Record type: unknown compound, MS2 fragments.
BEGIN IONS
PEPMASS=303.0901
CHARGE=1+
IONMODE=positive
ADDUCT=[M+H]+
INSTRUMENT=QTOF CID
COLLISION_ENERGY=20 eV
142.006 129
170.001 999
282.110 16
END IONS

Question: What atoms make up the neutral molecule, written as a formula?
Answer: C16H15ClN2O2
Question: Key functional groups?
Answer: amide; benzene ring; pyridine; aryl chloride
Question: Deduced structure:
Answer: O=C(Cn1cc(Cl)ccc1=O)N1CCCc2ccccc21
